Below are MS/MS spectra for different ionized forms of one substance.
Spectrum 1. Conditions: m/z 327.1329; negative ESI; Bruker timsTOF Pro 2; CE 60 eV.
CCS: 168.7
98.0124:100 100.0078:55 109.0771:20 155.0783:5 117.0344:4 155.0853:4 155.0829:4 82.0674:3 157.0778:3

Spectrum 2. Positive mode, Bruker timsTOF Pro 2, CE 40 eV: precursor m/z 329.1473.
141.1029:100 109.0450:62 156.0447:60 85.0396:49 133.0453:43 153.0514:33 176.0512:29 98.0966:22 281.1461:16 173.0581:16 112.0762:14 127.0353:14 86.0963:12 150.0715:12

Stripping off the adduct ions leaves 328.1402 from 327.1329 as [M-H]-; 328.1400 from 329.1473 as [M+H]+.
1. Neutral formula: C16H19F3N2O2
2. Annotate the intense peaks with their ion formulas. from the [M-H]- precursor, 155.0829 C7H11N2O2-; 109.0771 C6H9N2-; 98.0124 C3H2N2O2-
3. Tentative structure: CCC(C)C1NC(=O)N(CC(c2ccccc2)C(F)(F)F)C1=O
